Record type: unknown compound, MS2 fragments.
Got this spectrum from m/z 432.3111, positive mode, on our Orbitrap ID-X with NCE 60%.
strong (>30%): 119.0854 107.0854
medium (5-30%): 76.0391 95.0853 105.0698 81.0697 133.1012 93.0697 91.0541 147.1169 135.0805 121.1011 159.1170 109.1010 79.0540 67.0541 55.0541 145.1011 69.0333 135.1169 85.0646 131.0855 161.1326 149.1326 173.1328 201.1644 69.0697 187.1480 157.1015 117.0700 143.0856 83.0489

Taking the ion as [M+H-H2O]+, the neutral mass is 432.3111 + 17.0033 = 449.3144 Da.
The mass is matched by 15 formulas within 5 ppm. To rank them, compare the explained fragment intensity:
C26H43NO5 +0.6 ppm, 100%
C24H40FN5O2 -4.9 ppm, 95%
C19H43N7O3S -0.9 ppm, 87%
C27H39N5O -2.4 ppm, 87%
C20H44N5O4P +2.9 ppm, 87%
Note: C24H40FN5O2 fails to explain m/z 76.0391, but C26H43NO5 accounts for it as C2H6NO2+.
Final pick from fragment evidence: C26H43NO5, at +0.6 ppm, RDBE 6.
Peak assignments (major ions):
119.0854 C9H11+, loss of C17H31NO4
107.0854 C8H11+, loss of C18H31NO4
105.0698 C8H9+, loss of C18H33NO4
95.0853 C7H11+, loss of C19H31NO4
76.0391 C2H6NO2+, loss of C24H36O2
Structure: CC(CCC(=O)NCC(=O)O)C1CCC2C3C(O)CC4CC(O)CCC4(C)C3CCC12C (C26H43NO5).
Identify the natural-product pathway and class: Terpenoids; Steroids
Reported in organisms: Homo sapiens
